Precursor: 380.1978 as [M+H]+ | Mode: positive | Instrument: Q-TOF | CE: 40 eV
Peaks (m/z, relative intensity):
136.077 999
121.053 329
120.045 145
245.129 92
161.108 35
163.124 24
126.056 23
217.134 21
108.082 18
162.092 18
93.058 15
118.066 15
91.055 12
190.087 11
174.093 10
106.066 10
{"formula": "C22H25N3O3", "fragments": "245.129 C14H17N2O2+; 161.108 C10H13N2+; 136.077 C8H10NO+; 121.053 C7H7NO+; 120.045 C7H6NO+", "groups": "amide; lactam; methoxy; aniline nitrogen; benzene ring; piperazine", "smiles": "COc1ccccc1N1CC(C(=O)N2CCN(c3ccccc3)CC2)CC1=O"}
